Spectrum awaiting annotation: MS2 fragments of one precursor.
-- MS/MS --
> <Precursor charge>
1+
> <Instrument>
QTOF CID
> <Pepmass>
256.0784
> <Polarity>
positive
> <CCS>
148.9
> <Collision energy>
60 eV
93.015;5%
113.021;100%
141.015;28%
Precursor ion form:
[M+H]+
Mass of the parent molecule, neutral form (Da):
255.0707
Formula, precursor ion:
C12H12F2NO3+
Major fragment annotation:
141.015 C7H3F2O+; 113.021 C6H3F2+
m/z 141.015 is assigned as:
C7H3F2O+
The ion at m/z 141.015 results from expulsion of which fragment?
C5H9NO2
What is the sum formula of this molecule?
C12H11F2NO3
Degree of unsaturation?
7
What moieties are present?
carboxylic acid, amide, benzene ring, pyrrolidine, aryl fluoride
Canonical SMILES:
O=C(O)C1CCCN1C(=O)c1cccc(F)c1F
Proposed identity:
(2R)-1-(2,3-difluorobenzoyl)pyrrolidine-2-carboxylic acid
